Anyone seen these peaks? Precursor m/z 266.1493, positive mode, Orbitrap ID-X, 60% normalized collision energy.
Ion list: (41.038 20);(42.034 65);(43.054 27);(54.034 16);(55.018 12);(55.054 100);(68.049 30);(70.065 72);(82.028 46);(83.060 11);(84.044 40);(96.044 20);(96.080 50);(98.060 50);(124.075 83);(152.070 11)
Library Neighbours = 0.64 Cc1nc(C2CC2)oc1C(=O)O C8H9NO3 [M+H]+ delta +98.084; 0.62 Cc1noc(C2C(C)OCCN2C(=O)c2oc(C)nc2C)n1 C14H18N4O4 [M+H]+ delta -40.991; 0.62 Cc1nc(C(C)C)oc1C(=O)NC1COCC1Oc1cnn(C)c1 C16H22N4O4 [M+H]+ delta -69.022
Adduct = [M+H]+
Candidate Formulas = C8H20ClN7O (+0.9 ppm), C7H20N7O2P (+1.6 ppm), C13H19N3O3 (-2.3 ppm); 5 CHNOPSFCl formulas within 5 ppm
Formula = C13H19N3O3
Fragments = 124.075 C7H10NO+, 98.060 C5H8NO+, 96.080 C6H10N+, 84.044 C4H6NO+, 82.028 C4H4NO+, 70.065 C4H8N+, 55.054 C4H7+, 42.034 C2H4N+
Groups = amide; pyrrolidine
Smiles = Cc1nc(C(C)C)oc1C(=O)N1CCC(C(N)=O)C1
